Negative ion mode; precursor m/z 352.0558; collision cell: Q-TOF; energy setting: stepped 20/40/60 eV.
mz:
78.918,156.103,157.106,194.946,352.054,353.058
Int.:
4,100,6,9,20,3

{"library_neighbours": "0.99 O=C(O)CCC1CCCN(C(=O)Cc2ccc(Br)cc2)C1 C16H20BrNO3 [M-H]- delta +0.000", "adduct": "[M-H]-", "formula": "C16H20BrNO3", "precursor_ion": "C16H19BrNO3-", "smiles": "O=C(O)CCC1CCCN(C(=O)Cc2cccc(Br)c2)C1", "name": "3-{1-[2-(3-bromophenyl)acetyl]piperidin-3-yl}propanoic acid"}
